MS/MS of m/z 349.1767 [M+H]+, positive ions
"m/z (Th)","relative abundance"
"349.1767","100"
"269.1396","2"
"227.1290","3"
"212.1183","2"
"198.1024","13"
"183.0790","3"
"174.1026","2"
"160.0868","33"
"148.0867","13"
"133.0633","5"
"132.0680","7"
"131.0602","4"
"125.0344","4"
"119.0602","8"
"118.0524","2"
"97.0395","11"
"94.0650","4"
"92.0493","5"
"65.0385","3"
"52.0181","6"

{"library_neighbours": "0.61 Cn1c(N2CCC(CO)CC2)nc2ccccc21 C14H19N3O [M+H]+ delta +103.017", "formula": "C19H20N6O", "fragments": "198.1024 C12H12N3+, 160.0868 C9H10N3+, 148.0867 C8H10N3+", "smiles": "Cn1c(N2CC3CN(C(=O)c4cnccn4)CC3C2)nc2ccccc21", "instrument": "Orbitrap ID-X, MSn scans merged into one pseudo-MS2", "collision_energy": "stepped or merged NCE 20/40/60"}
